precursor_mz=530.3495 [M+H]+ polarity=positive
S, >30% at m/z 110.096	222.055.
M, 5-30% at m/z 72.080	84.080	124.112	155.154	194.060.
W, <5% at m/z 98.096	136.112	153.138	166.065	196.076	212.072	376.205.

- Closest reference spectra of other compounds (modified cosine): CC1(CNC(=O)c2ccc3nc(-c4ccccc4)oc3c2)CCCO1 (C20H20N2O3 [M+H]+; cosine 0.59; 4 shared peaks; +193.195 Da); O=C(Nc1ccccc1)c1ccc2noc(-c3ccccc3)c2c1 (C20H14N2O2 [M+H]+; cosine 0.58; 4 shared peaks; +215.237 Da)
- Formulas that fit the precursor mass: C26H48ClF4N3O (0.0 ppm), C32H43N5O2 (+1.0 ppm), C29H44FN5O3 (-1.1 ppm), C21H45F2N7O6 (+4.3 ppm), C25H52FNO7S (-5.0 ppm); 52 CHNOPSFCl formulas within 5 ppm
- Write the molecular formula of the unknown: C32H43N5O2
- Chemotaxonomic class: Benzene and substituted derivatives / Benzoyl derivatives
- What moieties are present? amide; tertiary amine; aniline nitrogen; benzene ring; piperidine; pyrrolidine
- Structural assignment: O=C(c1ccc(C(=O)N2CCC(N3CCCC3)CC2)c(Nc2ccccc2)c1)N1CCC(N2CCCC2)CC1
- Which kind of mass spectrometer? Orbitrap ID-X
- Which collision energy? NCE 60%
